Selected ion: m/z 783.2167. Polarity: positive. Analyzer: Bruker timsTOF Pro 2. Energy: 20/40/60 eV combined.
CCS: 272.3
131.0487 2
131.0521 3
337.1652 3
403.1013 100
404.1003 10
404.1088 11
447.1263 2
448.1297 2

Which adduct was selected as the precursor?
[2M+Na]+
Neutral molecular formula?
C19H16N4O5
For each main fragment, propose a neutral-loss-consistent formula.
403.1013 C19H16N4NaO5+
Give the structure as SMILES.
c1cc(CN(C)C(=O)c2ccn(-c3ccc([N+](=O)[O-])cc3)n2)cc2c1OCO2
